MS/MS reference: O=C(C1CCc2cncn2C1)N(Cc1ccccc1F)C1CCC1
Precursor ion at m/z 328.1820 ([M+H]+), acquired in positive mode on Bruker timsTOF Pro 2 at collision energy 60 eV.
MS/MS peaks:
high:
109.0452 [C7H6F+], 121.0766
mid:
122.0839 [C7H10N2+], 81.0451 [C4H5N2+], 83.0297, 149.0715 [C8H9N2O+], 94.0658, 107.0608 [C6H7N2+]
low:
104.0497 [C7H6N+], 77.0391 [C6H5+], 95.0606 [C5H7N2+], 119.0606 [C7H7N2+], 120.0674 [C7H8N2+]
